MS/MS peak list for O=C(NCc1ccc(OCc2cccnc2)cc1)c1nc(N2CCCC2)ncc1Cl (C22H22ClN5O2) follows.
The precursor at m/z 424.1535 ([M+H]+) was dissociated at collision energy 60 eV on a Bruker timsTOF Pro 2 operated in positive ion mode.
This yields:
65.0390 6 C5H5+
92.0501 100 C6H6N+
